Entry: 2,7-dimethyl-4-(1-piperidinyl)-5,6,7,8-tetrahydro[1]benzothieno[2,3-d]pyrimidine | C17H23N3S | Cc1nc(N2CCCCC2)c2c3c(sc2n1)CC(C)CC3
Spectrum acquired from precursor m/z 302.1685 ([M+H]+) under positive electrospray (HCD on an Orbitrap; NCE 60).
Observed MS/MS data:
62.0182:10 177.0478:10[C9H9N2S+] 205.0793:15[C11H13N2S+] 219.0948:18[C12H15N2S+] 245.0980:11[C13H15N3S+] 260.1215:30[C14H18N3S+] 261.1419:10 302.1687:100[C17H24N3S+]
